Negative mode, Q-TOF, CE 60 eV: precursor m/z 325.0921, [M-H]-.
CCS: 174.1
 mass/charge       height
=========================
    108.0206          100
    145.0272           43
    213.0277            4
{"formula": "C14H13F3N4O2", "precursor_ion": "C14H12F3N4O2-", "groups": "amide, benzene ring, pyrazole, trifluoromethyl", "smiles": "NC(=O)CCn1ccc(NC(=O)c2ccc(C(F)(F)F)cc2)n1"}
